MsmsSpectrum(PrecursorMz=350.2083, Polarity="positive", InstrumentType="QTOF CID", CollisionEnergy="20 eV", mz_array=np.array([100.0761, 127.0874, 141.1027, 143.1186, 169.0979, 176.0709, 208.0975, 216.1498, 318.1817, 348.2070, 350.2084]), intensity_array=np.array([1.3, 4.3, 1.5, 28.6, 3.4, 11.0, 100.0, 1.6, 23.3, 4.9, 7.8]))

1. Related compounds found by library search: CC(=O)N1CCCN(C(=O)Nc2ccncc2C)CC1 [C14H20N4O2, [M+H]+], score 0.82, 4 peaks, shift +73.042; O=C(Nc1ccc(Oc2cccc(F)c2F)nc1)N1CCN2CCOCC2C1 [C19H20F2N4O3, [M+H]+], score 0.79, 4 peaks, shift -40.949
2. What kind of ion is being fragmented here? [M+H]+
3. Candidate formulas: C15H28FN3O5 (-0.8 ppm), C18H27N3O4 (+2.5 ppm), C16H29F2N3OS (+3.1 ppm), C17H30F2NO2P (+8.0 ppm); 29 CHNOPSFCl formulas within 10 ppm
4. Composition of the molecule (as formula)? C18H27N3O4
5. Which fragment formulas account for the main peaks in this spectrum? 318.1817 C17H24N3O3+, 208.0975 C11H14NO3+, 176.0709 C10H10NO2+, 143.1186 C7H15N2O+, 127.0874 C6H11N2O+
6. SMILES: c1(C(=O)OC)c(C)[nH]c(C(=O)N2CCCN(C(C)=O)CC2)c1CCC
